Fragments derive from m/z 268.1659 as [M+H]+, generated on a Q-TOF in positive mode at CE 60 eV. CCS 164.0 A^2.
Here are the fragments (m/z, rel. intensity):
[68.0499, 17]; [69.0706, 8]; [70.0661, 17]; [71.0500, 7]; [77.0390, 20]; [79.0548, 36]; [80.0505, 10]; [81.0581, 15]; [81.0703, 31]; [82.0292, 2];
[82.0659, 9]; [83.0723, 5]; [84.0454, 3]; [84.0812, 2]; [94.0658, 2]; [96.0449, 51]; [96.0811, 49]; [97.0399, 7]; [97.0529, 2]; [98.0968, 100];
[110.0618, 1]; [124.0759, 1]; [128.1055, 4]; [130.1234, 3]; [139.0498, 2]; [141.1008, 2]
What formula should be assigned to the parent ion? C13H22N3O3+
Main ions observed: 98.0968 C6H12N+, 96.0811 C6H10N+, 96.0449 C5H6NO+, 81.0703 C6H9+, 79.0548 C6H7+
The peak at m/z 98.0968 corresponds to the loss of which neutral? C7H10N2O3
Formula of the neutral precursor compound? C13H21N3O3
Unsaturation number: 5
Detected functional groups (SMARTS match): methoxy; urea; piperidine
In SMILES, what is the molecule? COCC1CCCCN1C(=O)NCc1cnc(C)o1
